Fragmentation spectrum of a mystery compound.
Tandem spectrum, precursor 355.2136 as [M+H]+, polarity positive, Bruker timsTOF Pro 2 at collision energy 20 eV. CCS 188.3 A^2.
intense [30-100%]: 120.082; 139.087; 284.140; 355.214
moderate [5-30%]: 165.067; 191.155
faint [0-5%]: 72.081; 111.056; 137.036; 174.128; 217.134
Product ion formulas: 284.140 C16H18N3O2+, 139.087 C7H11N2O+, 120.082 C8H10N+. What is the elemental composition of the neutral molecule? C20H26N4O2. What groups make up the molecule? tertiary amine; urea; benzene ring; pyridine; pyrrolidine. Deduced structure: CCOc1ncccc1NC(=O)NCC(c1ccccc1)N1CCCC1.
